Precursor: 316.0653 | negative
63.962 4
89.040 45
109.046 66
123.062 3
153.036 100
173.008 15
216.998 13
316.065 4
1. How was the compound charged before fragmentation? [M-H]-
2. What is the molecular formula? C13H16FNO5S
3. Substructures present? carboxylic acid; alcohol; sulfonamide; benzene ring; aryl fluoride
4. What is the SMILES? CCC1(O)CN(S(=O)(=O)c2cc(C(=O)O)cc(F)c2C)C1
5. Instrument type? Orbitrap ID-X, MSn scans merged into one pseudo-MS2
6. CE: stepped or merged NCE 20/30/40/60
